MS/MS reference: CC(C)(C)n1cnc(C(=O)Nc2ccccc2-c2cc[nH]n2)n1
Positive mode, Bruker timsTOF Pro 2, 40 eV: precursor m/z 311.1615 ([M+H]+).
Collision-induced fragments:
237.0887:52[C12H9N6+] 209.0827:5[C12H9N4+] 186.0670:100[C10H8N3O+] 182.0721:28 168.0564:9[C10H6N3+] 160.0874:3[C9H10N3+] 155.0616:7 154.0659:4 141.0454:2[C9H5N2+] 96.0197:2[C3H2N3O+]
Collision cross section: 176.6
